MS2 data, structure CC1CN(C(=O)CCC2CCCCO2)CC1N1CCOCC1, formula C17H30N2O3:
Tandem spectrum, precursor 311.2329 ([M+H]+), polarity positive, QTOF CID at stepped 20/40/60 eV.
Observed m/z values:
strong (>30%): 311.233 [C17H31N2O3+]
medium (5-30%): 81.070 [C6H9+] 84.081 [C5H10N+] 95.086 [C7H11+] 97.065 [C6H9O+] 129.103 [C6H13N2O+] 141.092 [C8H13O2+] 171.150 [C9H19N2O+]
CCS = 180.4
